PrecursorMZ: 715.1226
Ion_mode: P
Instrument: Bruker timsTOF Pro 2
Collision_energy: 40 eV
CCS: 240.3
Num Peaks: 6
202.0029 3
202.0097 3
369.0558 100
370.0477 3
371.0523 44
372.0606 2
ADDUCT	[2M+Na]+
FORMULA	C16H15ClN4OS
GROUPS	urea; benzene ring; imidazole; thiazole; aryl chloride
SMILES	O=C(NCc1cn2ccsc2n1)N1CCc2ccc(Cl)cc2C1
